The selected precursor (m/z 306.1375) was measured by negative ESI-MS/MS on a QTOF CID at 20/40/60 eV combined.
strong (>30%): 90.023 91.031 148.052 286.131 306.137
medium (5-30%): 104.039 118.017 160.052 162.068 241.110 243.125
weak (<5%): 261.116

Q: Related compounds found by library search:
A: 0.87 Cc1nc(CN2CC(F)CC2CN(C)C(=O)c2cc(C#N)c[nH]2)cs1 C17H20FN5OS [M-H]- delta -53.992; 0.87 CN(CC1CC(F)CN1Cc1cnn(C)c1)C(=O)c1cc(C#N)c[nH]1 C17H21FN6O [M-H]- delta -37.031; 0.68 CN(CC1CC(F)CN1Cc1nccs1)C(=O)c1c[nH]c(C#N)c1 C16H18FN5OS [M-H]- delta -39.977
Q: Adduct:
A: [M-H]-
Q: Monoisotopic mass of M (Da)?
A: 307.1445
Q: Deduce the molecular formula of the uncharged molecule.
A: C14H18FN5O2
Q: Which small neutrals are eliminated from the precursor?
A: FH (hydrogen fluoride) to 286.131, CH3NO (formamide (or NH3 + CO)) to 261.116
Q: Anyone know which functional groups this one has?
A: amide; tertiary amine; nitrile; pyrrolidine
Q: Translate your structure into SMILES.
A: O=C(N)CN1CC(F)CC1CN(C)C(=O)c1cc(C#N)c[nH]1
